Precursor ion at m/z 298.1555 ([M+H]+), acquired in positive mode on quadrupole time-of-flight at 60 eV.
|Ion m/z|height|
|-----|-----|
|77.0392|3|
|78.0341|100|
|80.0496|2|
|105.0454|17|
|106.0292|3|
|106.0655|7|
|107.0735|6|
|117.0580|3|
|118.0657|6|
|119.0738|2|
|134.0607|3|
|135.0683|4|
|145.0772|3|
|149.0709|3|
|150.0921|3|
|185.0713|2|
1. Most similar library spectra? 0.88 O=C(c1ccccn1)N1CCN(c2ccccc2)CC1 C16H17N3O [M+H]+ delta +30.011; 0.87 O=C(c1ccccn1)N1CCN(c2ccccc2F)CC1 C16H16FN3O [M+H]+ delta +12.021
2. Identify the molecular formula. C17H19N3O2
3. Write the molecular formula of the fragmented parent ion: C17H20N3O2+
4. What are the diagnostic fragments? 77.0392 = phenyl
5. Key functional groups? amide, methoxy, aniline nitrogen, benzene ring, pyridine, piperazine
6. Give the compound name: 1-(3-methoxyphenyl)-4-(pyridine-2-carbonyl)piperazine
7. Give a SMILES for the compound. COc1cccc(N2CCN(C(=O)c3ccccn3)CC2)c1
